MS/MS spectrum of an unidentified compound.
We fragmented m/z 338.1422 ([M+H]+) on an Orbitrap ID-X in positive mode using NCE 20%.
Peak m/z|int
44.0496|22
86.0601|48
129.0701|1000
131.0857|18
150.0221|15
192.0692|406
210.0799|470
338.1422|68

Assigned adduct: [M+H]+. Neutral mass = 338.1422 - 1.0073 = 337.1349 Da.
My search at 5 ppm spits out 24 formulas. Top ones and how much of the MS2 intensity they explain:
C15H17F2N5O2 -0.3 ppm, 100%
C17H23NO4S +0.4 ppm, 100%
C7H19ClF3N9O -1.2 ppm, 79%
C16H21FN3O2P -1.8 ppm, 100%
C17H21ClFN3O -2.4 ppm, 99%
C17H23NO4S and C15H17F2N5O2 explain the fragments about equally well. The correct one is C17H23NO4S (+0.4 ppm, RDBE 7).
MS2 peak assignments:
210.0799 C7H16NO4S+, loss of C10H8
192.0692 C7H14NO3S+, loss of C10H10O
129.0701 C10H9+, loss of C7H15NO4S
86.0601 C4H8NO+, loss of C13H16O3S
Annotation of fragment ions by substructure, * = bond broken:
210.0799 *OCCN(*)C(=O)CS(=O)(=O)C(C)C
129.0701 *CC1(*)CCc2ccccc21
In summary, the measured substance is CC(C)S(=O)(=O)CC(=O)N1CCOC2(CCc3ccccc32)C1, of composition C17H23NO4S.
